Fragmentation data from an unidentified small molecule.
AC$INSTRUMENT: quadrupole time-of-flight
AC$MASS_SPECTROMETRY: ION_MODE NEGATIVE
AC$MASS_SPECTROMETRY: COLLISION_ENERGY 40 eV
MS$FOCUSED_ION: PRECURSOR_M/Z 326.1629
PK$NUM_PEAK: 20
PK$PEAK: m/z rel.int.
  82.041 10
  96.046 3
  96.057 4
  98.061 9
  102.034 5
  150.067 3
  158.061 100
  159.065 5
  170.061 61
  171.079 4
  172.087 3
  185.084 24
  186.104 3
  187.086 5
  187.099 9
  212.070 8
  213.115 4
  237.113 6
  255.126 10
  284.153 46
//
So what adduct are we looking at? [M-H]-. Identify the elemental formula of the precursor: C17H20N5O2-. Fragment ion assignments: 284.153 C15H18N5O-, 255.126 C14H15N4O-, 187.099 C10H11N4-, 185.084 C10H9N4-, 170.061 C11H8NO-, 158.061 C10H8NO-, 98.061 C5H8NO-, 82.041 C3H4N3-. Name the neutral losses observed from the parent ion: C2H2O (ketene) to 284.153. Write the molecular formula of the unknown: C17H21N5O2. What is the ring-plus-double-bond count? 10. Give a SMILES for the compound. CC(=O)N1CC(C(=O)NC(c2ccccc2)c2nnc(C)n2C)C1. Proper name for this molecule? 1-acetyl-N-[(4,5-dimethyl-4H-1,2,4-triazol-3-yl)(phenyl)methyl]azetidine-3-carboxamide.
